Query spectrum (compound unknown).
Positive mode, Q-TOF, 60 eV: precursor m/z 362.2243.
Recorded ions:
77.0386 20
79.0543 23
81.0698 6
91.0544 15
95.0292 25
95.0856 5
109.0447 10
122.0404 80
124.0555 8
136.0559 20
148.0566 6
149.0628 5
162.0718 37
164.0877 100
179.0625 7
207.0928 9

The [M+H]+ assignment implies a neutral mass of 362.2243 - 1.0073 = 361.2170 Da.
Formula: C20H28FN3O2, +1.3 ppm, RDBE 8 (one of 30 candidates at 10 ppm).
Product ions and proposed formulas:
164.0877 C10H11FN+, loss of C10H18N2O2
162.0718 C10H9FN+, loss of C10H20N2O2
136.0559 C8H7FN+, loss of C12H22N2O2
122.0404 C7H5FN+, loss of C13H24N2O2
95.0292 C6H4F+, loss of C14H25N3O2
79.0543 C6H7+, loss of C14H22FN3O2
77.0386 C6H5+, loss of C14H24FN3O2; phenyl
For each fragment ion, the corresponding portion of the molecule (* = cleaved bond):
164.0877 *C1CCN(c2ccc(F)cc2)C1
162.0718 *C1CCN(c2ccc(F)cc2)C1
95.0292 *c1ccc(F)cc1
79.0543 *c1ccc(*)cc1
Correct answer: O=C(NC1CCN(c2ccc(F)cc2)C1)N1CC(COC)(C2CCC2)C1 with formula C20H28FN3O2
